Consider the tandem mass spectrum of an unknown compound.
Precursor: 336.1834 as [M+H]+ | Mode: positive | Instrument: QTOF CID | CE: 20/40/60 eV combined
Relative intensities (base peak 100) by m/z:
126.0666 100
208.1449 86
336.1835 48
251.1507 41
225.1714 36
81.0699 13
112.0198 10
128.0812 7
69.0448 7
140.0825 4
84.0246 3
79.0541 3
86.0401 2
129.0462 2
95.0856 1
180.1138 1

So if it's [M+H]+, the molecule itself is 336.1834 - 1.0073 = 335.1761 Da.
formula_candidates=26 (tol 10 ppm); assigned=C16H22FN5O2; error=+1.1 ppm; rdbe=8
How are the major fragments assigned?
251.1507 C12H19N4O2+, loss of C4H4FN
225.1714 C11H21N4O+, loss of C5H2FNO
208.1449 C11H18N3O+, loss of C5H5FN2O
126.0666 C5H8N3O+, loss of C11H15FN2O
81.0699 C6H9+, loss of C10H14FN5O2
Assign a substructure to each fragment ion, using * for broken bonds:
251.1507 *C(=O)NC1CCCCC1Cc1nn(C)c(=O)n1C
225.1714 *NC1CCCCC1Cc1nn(C)c(=O)n1C
208.1449 *C1CCCCC1Cc1nn(C)c(=O)n1C
126.0666 *Cc1nn(C)c(=O)n1C
Verdict: Cn1nc(CC2CCCCC2NC(=O)c2cc(F)c[nH]2)n(C)c1=O (formula C16H22FN5O2).
